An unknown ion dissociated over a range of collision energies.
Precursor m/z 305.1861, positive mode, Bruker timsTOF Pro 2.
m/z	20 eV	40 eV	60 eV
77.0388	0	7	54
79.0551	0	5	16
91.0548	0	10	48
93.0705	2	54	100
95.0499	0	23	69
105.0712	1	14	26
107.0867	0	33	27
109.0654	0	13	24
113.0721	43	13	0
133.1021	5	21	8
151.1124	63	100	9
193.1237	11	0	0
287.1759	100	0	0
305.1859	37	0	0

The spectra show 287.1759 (C17H23N2O2+) as the strongest signal at low energy, with 93.0705 (C7H9+) taking its place at high energy.
ADDUCT: [M+H]+
FRAGMENTS: 287.1759 C17H23N2O2+, 193.1237 C12H17O2+, 151.1124 C10H15O+, 133.1021 C10H13+, 113.0721 C5H9N2O+, 109.0654 C7H9O+, 107.0867 C8H11+, 105.0712 C8H9+
FORMULA: C17H24N2O3
SMILES: Cc1noc(C)c1NC(=O)CC12CC3CC(CC(O)(C3)C1)C2
